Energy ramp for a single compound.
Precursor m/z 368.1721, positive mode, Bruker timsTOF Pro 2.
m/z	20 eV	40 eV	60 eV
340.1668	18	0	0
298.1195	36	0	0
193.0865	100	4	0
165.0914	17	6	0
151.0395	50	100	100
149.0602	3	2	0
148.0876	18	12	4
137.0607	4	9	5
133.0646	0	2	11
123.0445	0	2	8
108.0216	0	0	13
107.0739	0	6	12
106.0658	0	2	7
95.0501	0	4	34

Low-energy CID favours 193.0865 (C11H13O3+), whereas high-energy CID favours 151.0395 (C8H7O3+).
{"adduct": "[M+H]+", "fragments": "193.0865 C11H13O3+; 165.0914 C10H13O2+; 151.0395 C8H7O3+; 133.0646 C9H9O+; 107.0739 C7H9N+; 95.0501 C6H7O+", "formula": "C19H21N5O3", "smiles": "CCCOc1cc(OC)ccc1C(=O)Nc1cc(-n2cnnn2)ccc1C"}
